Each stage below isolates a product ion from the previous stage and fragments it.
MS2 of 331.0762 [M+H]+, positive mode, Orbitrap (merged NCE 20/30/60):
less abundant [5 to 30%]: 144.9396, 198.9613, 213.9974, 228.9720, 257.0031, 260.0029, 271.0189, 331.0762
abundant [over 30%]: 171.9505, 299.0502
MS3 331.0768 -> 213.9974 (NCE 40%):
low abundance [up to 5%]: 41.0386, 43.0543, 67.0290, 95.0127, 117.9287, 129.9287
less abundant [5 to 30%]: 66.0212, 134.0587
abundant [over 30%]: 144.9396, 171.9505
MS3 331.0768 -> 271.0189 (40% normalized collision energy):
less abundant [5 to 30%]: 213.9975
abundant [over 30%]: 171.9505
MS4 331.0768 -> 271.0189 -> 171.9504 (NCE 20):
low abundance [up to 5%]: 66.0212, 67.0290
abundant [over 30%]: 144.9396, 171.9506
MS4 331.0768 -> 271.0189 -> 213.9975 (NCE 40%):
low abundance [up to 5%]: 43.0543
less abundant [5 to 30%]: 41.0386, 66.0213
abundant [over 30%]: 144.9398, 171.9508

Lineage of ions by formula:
C12H20BrN4O2+ -(C5H11NO2)-> C7H9BrN3+
C12H20BrN4O2+ -(C3H8O)-> C9H12BrN4O+ -(C5H9NO)-> C4H3BrN3+
C12H20BrN4O2+ -(C3H8O)-> C9H12BrN4O+ -(C2H3NO)-> C7H9BrN3+
Neutral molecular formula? C12H19BrN4O2
Write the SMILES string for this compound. COCCCNC(=O)c1nc(NC(C)C)ncc1Br
